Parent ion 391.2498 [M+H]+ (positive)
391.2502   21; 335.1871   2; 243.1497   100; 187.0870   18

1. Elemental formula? C24H30N4O
2. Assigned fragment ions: 243.1497 C15H19N2O+, 187.0870 C11H11N2O+
3. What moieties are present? methoxy; tertiary amine; benzene ring; pyridine; pyrrolidine; pyrazole
4. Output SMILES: COc1cccc(-c2nn(C(C)(C)C)cc2CN2CCCC2c2ccncc2)c1
5. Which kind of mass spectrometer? Bruker timsTOF Pro 2
6. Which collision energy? 20 eV
7. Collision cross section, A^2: 194.1
